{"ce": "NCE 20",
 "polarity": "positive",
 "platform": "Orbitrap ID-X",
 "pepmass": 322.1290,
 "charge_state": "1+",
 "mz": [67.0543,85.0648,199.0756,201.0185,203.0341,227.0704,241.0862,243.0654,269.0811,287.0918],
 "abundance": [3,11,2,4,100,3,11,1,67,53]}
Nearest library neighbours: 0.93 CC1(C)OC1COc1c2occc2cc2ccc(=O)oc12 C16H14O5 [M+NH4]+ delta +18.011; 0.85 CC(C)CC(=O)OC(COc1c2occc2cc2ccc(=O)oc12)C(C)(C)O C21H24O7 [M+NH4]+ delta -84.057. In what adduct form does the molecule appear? [M+NH4]+. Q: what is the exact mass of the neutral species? 304.0947. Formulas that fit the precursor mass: C16H16O6 (+1.6 ppm), C17H12N4O2 (-2.8 ppm), C12H20F4S2 (+3.0 ppm); 27 CHNOPSFCl formulas within 5 ppm. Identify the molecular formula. C16H16O6. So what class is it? Furanocoumarins. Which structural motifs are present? alcohol; benzene ring; furan. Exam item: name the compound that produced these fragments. Heraclenol. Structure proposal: CC(C)(O)C(O)COc1c2occc2cc2ccc(=O)oc12. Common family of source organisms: Rutaceae.
